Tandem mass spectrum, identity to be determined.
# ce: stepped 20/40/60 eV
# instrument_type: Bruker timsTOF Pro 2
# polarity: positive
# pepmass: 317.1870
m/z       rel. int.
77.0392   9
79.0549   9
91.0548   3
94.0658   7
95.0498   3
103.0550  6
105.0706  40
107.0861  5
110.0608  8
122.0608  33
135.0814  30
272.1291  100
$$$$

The [M+H]+ assignment implies a neutral mass of 317.1870 - 1.0073 = 316.1797 Da.
How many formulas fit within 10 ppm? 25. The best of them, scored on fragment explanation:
C11H24N8OS +1.1 ppm, 100%
C18H24N2O3 +3.3 ppm, 100%
C12H25N6O2P +6.5 ppm, 100%
Result: C18H24N2O3 (+3.3 ppm, RDBE 8). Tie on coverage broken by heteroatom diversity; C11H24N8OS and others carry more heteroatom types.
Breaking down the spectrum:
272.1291 C16H18NO3+, loss of dimethylamine or ethylamine (C2H7N)
135.0814 C9H11O+, loss of C9H14N2O2
122.0608 C7H8NO+, loss of C11H17NO2
105.0706 C8H9+, loss of C10H16N2O3
79.0549 C6H7+, loss of C12H18N2O3
Rough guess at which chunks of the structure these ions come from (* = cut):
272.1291 *C(CNC(=O)COc1cc(C)cc(C)c1)c1ccco1
135.0814 *COc1cc(C)cc(C)c1
122.0608 *C(c1ccco1)N(C)C
105.0706 *c1cc(C)cc(C)c1
Pretty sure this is Cc1cc(C)cc(OCC(=O)NCC(c2ccco2)N(C)C)c1 - formula checks out as C18H24N2O3.
Configuration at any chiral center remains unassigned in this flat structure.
